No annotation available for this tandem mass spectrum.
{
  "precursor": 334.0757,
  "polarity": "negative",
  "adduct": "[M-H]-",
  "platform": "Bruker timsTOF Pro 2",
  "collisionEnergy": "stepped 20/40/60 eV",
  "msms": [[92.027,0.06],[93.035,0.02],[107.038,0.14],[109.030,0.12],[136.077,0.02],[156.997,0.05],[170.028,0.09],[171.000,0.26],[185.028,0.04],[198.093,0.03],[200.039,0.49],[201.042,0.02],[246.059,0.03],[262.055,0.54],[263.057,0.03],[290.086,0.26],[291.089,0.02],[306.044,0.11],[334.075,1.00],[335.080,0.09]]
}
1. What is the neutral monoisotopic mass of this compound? 335.0827
2. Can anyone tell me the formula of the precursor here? C16H16NO5S-
3. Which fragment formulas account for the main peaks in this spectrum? 290.086 C15H16NO3S-; 262.055 C13H12NO3S-; 200.039 C8H10NO3S-
4. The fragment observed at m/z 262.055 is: C13H12NO3S-
5. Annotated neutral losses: CO2 (carbon dioxide) to 290.086
6. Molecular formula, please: C16H17NO5S
7. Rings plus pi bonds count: 9
8. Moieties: carboxylic acid; sulfonamide; benzene ring
9. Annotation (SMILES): CCOc1cccc(S(=O)(=O)NCc2cccc(C(=O)O)c2)c1
